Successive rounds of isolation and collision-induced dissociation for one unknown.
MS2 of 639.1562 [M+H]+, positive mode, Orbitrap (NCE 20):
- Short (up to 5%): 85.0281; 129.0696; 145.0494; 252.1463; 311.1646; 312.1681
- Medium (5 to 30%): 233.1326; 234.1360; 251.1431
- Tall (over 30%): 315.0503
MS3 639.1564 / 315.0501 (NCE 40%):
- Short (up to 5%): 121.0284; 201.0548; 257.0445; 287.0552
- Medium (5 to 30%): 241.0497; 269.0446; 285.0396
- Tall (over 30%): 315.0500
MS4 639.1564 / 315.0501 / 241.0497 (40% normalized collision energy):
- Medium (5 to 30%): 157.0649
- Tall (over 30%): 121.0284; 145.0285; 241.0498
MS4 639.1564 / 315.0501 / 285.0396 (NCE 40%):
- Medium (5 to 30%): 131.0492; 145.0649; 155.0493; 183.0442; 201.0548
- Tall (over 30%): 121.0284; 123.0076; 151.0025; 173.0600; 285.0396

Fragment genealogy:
C28H31O17+, minus C12H20O10 gives C16H11O7+, minus C2H2O3 gives C14H9O4+
C28H31O17+, minus C12H20O10 gives C16H11O7+, minus CH2O gives C15H9O6+
Formula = C28H30O17
Class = Flavonoids / Flavonoid glycosides
Smiles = O=c1c(OC2OC(CO)C(O)C(O)C2OC2OC(CO)C(O)C(O)C2O)c(-c2ccc(O)cc2)oc2cc3c(c(O)c12)OCO3
